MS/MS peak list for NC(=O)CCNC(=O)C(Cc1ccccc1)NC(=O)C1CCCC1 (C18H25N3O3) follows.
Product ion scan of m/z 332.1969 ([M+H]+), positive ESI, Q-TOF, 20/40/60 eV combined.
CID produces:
* 72.045	4 = C3H6NO+
* 89.071	21 = C3H9N2O+
* 97.065	2 = C6H9O+
* 103.055	9 = C8H7+
* 120.081	100 = C8H10N+
* 216.139	25 = C14H18NO+
* 219.114	2 = C12H15N2O2+
* 244.134	16 = C15H18NO2+
* 315.171	2 = C18H23N2O3+
